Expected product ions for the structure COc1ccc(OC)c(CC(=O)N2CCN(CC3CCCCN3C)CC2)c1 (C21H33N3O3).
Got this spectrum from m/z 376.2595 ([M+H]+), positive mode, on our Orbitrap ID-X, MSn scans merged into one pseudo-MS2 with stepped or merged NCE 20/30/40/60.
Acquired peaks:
productMz: 41.039 int: 27
productMz: 42.034 int: 33
productMz: 44.049 int: 30
productMz: 55.054 int: 44
productMz: 56.049 int: 22
productMz: 58.065 int: 255
productMz: 68.049 int: 29
productMz: 70.065 int: 67
productMz: 84.081 int: 26
productMz: 112.112 int: 999
productMz: 376.259 int: 318
